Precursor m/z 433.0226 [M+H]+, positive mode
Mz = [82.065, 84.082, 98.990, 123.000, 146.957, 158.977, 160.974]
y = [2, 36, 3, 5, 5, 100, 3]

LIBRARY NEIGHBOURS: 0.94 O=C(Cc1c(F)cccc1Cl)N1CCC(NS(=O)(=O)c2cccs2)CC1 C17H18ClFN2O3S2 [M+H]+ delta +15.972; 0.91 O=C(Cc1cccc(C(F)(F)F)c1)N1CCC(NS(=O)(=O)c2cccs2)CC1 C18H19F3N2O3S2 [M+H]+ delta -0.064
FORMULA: C17H18Cl2N2O3S2
GROUPS: amide, sulfonamide, benzene ring, piperidine, thiophene, aryl chloride
SMILES: O=C(Cc1ccc(Cl)c(Cl)c1)N1CCC(NS(=O)(=O)c2cccs2)CC1
INSTRUMENT: Bruker timsTOF Pro 2
COLLISION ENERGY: 60 eV
